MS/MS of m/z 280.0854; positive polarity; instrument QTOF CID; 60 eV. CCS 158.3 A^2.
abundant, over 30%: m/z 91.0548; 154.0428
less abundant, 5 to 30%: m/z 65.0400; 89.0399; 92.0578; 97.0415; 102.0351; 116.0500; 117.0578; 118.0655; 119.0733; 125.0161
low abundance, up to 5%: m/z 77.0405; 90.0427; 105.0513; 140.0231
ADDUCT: [M+H-H2O]+
NEUTRAL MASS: 297.0880
PRECURSOR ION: C13H15ClN3O2+
FRAGMENTS: 154.0428 C8H9ClN+, 125.0161 C7H6Cl+, 119.0733 C8H9N+, 118.0655 C8H8N+, 116.0500 C8H6N+, 97.0415 C4H5N2O+, 91.0548 C7H7+, 89.0399 C7H5+
DIAGNOSTIC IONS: 125.0161 = chlorobenzyl, 91.0548 = benzyl/tropylium, 77.0405 = phenyl
FORMULA: C13H16ClN3O3
RDBE: 7
GROUPS: alcohol; methoxy; aniline nitrogen; benzene ring; aryl chloride
SMILES: n1oc(CNc2cc(CO)ccc2Cl)nc1CCOC
